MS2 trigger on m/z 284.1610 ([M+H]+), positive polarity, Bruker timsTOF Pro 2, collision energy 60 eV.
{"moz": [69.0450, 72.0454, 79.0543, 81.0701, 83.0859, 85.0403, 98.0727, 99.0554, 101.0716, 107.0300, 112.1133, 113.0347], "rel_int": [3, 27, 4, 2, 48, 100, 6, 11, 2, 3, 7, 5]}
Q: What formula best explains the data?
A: C13H21N3O4
Q: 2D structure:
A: COCc1nn(CC(=O)N(C)C2CCCCC2)c(=O)o1
